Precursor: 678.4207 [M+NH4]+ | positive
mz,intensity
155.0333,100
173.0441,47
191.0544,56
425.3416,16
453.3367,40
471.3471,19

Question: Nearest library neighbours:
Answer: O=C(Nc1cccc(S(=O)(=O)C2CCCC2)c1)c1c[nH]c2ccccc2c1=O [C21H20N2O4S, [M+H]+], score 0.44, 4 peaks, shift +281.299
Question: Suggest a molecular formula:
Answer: C37H56O10
Question: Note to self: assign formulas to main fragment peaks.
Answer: 191.0544 C7H11O6+, 173.0441 C7H9O5+, 155.0333 C7H7O4+
Question: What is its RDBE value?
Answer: 10
Question: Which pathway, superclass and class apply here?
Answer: Terpenoids; Triterpenoids
Question: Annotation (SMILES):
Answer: CC1(C=O)C(OC2OC(C(=O)OC)C(O)C(O)C2O)CCC2(C)C1CCC1(C)C2CC=C2C3CC(C)(C)CCC3(C(=O)O)CCC21C
Question: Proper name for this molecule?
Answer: gypsogenin-3-O-glucuronide
Question: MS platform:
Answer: Orbitrap ID-X
Question: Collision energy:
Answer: 15% (normalized)
